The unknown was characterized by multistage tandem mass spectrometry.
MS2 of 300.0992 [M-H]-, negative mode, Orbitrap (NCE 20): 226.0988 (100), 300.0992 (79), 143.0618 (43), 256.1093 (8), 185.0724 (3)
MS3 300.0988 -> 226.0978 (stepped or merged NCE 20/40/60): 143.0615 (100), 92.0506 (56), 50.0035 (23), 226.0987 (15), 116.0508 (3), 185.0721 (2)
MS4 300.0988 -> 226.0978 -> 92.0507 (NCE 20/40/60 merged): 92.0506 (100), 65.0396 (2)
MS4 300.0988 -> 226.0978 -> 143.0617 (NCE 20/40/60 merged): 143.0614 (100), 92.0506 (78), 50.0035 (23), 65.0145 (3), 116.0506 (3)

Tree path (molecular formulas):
C15H14N3O4- -(C2H2O3)-> C13H12N3O- -(C4H5NO)-> C9H7N2-
What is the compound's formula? C15H15N3O4. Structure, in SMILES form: OC(=O)C1(NC(=O)c2ccn(-c3ccccc3)n2)CCOC1.
